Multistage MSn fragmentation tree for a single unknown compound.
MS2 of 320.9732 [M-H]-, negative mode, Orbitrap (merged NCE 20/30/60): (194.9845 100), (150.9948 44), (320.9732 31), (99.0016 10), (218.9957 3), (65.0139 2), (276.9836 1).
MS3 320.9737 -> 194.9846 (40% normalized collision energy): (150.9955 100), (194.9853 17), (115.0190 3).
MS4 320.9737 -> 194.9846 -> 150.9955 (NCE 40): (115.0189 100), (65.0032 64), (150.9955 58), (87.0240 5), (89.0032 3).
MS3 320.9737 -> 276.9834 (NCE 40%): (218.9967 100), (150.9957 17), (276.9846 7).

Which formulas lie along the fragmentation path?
C13H6ClN2O4S- -(C4H2N2OS)-> C9H4ClO3- -(CO2)-> C8H4ClO-
C13H6ClN2O4S- -(CO2)-> C12H6ClN2O2S-
Q: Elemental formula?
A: C13H7ClN2O4S
Q: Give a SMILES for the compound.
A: O=C(Nc1nccs1)c1c(O)c2cc(Cl)ccc2oc1=O
